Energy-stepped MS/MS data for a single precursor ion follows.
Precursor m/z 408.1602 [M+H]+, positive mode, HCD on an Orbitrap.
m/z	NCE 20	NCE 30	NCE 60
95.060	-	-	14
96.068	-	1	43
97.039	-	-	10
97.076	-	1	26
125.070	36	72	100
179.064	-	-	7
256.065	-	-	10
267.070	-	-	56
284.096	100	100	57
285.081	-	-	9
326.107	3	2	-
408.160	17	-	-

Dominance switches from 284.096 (C14H14N5S+) to 125.070 (C6H9N2O+) across the collision energy range.
Q: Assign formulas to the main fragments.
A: 284.096 C14H14N5S+; 267.070 C14H11N4S+; 125.070 C6H9N2O+; 97.076 C5H9N2+; 96.068 C5H8N2+; 95.060 C5H7N2+
Q: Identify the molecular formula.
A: C20H21N7OS
Q: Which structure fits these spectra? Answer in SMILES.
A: Cn1cc(C(CO)Nc2nc(-c3cnccn3)nc3sc4c(c23)CCCC4)cn1
